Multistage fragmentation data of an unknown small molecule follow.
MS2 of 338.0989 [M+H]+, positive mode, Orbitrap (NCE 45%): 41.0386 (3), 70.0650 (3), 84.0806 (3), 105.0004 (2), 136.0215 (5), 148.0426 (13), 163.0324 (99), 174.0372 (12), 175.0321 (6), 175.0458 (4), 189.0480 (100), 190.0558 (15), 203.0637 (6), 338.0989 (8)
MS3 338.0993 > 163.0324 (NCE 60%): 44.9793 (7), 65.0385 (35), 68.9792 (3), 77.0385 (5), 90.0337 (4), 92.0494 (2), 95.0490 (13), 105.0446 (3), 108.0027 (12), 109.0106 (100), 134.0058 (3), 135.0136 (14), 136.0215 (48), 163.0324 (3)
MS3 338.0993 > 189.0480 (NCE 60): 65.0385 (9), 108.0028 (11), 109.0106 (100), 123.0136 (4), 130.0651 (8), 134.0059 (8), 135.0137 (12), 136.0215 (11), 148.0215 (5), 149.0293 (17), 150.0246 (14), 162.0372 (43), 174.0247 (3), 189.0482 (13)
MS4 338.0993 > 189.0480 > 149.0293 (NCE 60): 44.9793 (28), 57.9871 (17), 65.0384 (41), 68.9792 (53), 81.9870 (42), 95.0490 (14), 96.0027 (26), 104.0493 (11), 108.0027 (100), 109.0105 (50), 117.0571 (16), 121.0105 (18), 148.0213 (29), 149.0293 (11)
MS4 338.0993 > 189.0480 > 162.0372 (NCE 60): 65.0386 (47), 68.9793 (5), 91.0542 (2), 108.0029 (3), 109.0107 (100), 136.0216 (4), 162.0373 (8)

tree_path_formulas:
C15H20N3O2S2+ -(C7H13NO2S)-> C8H7N2S+
C15H20N3O2S2+ -(C5H11NO2S)-> C10H9N2S+ -(C2H2N)-> C8H7NS+
C15H20N3O2S2+ -(C5H11NO2S)-> C10H9N2S+ -(CHN)-> C9H8NS+
FORMULA	C15H19N3O2S2
SMILES	C1C(CN(C)S(=O)(=O)C2CC2)CN1c1nc2ccccc2s1
